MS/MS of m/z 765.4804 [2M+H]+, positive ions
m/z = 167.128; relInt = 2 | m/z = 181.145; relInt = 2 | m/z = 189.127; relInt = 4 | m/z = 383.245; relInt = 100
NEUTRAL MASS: 382.2369
FORMULA: C22H30N4O2
FRAGMENTS: 383.245 C22H31N4O2+, 189.127 C13H17O+
RDBE: 10
SMILES: c1(OC)ccccc1C1(C(=O)NCc2nnc3n2CCCCC3)CCCCC1
INSTRUMENT: Bruker timsTOF Pro 2
COLLISION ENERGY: 40 eV
CCS: 273.4
